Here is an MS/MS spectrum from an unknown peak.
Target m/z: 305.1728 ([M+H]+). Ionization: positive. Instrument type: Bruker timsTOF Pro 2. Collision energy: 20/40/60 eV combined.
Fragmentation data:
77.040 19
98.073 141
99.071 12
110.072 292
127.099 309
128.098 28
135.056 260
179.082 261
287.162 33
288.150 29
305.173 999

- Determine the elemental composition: C14H20N6O2
- SMILES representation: Cc1nnc(CNC(=O)c2n[nH]c3c2CC(C)OC3C)n1C
